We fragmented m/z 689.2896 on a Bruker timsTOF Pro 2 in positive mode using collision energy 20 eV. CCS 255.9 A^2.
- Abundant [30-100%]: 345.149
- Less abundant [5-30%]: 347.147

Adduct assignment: [2M+H]+. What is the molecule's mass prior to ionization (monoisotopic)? 344.1406. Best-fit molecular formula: C15H24N2O5S.
